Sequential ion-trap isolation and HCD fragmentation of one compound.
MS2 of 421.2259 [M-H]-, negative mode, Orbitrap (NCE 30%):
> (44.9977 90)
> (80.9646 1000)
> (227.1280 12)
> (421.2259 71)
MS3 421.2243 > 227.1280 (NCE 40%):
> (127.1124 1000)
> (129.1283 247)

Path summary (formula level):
C20H37O7S- -(C8H18O3S)-> C12H19O4-
- Best-fit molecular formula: C20H38O7S
- Chemical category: Fatty Acyls / Fatty acid esters
- Putative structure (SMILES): CCCCC(CC)COC(=O)CC(C(=O)OCC(CC)CCCC)S(=O)(=O)O
- Compound: Docusate
